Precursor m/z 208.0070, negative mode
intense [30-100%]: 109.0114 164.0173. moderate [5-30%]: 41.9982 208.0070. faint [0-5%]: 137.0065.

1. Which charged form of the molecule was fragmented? [M-H]-
2. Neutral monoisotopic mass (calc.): 209.0147
3. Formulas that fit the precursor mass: C7H9F2NS2 (-0.8 ppm), C9H7NO3S (-1.9 ppm), C7HF2N5O (-3.1 ppm), C6H5F2NO5 (+3.3 ppm)
4. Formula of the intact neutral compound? C9H7NO3S
5. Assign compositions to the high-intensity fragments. 164.0173 C8H6NOS-; 41.9982 CNO-
6. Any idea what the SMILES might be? O=C(O)Cn1sc2ccccc2c1=O
7. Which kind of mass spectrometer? Orbitrap ID-X
8. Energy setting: merged NCE 15/20/60
